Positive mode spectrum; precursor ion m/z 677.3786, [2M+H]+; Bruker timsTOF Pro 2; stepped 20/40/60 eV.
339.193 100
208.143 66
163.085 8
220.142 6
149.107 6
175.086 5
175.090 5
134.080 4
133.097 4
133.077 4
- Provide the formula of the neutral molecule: C18H22N6O
- Major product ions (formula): 339.193 C18H23N6O+; 208.143 C11H18N3O+; 163.085 C9H11N2O+
- Elucidated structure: CCN1C(=O)CCC(CNc2cc(C#N)ccn2)C1c1cnn(C)c1
